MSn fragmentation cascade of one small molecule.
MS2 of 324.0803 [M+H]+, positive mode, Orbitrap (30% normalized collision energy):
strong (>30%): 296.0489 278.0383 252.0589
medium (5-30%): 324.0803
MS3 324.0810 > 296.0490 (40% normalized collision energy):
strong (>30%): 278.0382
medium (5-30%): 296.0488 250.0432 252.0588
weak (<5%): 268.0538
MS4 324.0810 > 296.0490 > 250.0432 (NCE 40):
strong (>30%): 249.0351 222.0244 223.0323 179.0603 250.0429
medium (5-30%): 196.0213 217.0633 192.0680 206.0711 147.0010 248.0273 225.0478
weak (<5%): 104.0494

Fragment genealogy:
C17H14N3O2S+ -(C2H4)-> C15H10N3O2S+ -(CH2O2)-> C14H8N3S+
Q: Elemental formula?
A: C17H13N3O2S
Q: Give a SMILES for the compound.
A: CCOC(=O)c1sc2nccc3c2c1N=CN3c1ccccc1
